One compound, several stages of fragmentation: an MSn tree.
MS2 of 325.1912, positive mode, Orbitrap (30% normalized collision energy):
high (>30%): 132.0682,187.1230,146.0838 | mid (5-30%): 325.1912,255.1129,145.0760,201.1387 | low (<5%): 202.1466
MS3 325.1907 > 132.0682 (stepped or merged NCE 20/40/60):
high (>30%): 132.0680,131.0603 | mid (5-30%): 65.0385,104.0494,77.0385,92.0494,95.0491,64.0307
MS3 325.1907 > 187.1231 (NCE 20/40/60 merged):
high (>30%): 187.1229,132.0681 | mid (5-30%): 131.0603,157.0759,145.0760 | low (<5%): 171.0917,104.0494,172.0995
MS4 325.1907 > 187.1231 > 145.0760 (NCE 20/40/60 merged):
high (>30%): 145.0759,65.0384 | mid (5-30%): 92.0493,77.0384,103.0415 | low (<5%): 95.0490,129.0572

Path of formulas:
C20H25N2O2+ -(C12H17O2)-> C8H8N2+
C20H25N2O2+ -(C8H10O2)-> C12H15N2+ -(C3H6)-> C9H9N2+
Question: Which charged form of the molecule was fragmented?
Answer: [M+H]+
Question: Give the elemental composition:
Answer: C20H24N2O2
Question: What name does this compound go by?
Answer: 2-[(4-methoxyphenoxy)methyl]-1-(2-methylbutyl)-1H-benzimidazole
Question: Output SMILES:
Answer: CCC(C)Cn1c(COc2ccc(OC)cc2)nc2ccccc21
